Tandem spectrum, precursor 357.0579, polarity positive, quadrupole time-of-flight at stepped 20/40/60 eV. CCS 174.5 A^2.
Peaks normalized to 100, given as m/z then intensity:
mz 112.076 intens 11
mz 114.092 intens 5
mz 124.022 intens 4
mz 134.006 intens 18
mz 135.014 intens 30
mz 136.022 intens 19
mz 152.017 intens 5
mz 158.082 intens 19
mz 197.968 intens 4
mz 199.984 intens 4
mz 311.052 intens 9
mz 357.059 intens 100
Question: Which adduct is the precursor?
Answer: [M+H]+
Question: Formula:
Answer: C14H16N2O5S2
Question: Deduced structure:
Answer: COCC1(C(=O)O)CCCN1S(=O)(=O)c1cnc2ccsc2c1
Question: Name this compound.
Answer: 2-(methoxymethyl)-1-{thieno[3,2-b]pyridine-6-sulfonyl}pyrrolidine-2-carboxylic acid
